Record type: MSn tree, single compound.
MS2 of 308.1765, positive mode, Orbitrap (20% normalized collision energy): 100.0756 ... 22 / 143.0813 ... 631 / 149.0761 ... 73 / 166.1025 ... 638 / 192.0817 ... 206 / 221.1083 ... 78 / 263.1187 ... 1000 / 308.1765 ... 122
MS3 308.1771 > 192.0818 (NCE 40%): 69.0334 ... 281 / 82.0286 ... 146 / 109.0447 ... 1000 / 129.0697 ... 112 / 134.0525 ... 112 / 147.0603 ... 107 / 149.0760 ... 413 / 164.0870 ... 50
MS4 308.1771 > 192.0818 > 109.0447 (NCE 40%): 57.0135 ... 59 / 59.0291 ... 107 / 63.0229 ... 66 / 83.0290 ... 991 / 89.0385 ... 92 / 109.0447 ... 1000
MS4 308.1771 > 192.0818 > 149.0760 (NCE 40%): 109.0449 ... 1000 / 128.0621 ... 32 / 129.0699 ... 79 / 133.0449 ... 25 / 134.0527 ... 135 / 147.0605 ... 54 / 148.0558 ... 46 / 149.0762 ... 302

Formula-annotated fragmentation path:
C16H23FN3O2+ -(C5H12N2O)-> C11H11FNO+ -(C4H5NO)-> C7H6F+
C16H23FN3O2+ -(C5H12N2O)-> C11H11FNO+ -(CHNO)-> C10H10F+
{"adduct": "[M+H]+", "formula": "C16H22FN3O2", "smiles": "CN(C)C(=O)CCNC(=O)N1CCCC1c1cccc(F)c1"}
